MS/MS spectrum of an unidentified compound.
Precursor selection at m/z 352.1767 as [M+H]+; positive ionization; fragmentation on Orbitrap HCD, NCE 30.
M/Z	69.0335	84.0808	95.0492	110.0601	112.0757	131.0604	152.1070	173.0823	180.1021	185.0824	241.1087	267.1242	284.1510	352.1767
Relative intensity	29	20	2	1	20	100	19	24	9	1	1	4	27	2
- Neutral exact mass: 351.1695
- What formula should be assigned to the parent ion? C19H22N5O2+
- Annotate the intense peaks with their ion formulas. 284.1510 C15H18N5O+; 131.0604 C8H7N2+; 69.0335 C4H5O+
- Which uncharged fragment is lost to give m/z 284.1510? C4H4O
- Chemical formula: C19H21N5O2
- What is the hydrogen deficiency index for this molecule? 12
- What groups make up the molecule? amide; benzene ring; piperidine; pyrazole
- Translate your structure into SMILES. O=C(C1CC1)N1CCCC(c2nc(Cc3ccc4[nH]ncc4c3)no2)C1
